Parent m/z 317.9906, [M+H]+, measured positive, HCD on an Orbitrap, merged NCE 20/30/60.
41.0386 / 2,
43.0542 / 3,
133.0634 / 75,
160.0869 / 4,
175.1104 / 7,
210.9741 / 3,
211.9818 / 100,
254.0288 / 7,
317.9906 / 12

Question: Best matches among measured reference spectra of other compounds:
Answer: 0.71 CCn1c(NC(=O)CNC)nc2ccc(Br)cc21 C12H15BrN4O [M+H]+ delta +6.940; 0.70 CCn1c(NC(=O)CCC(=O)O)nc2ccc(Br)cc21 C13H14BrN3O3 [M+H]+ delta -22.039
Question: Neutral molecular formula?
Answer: C10H12BrN3O2S
Question: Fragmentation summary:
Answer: 211.9818 C7H7BrN3+; 133.0634 C7H7N3+
Question: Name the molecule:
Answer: 6-bromo-1-(isopropylsulfonyl)-1H-benzimidazol-2-amine
Question: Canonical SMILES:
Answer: CC(C)S(=O)(=O)n1c(N)nc2ccc(Br)cc21
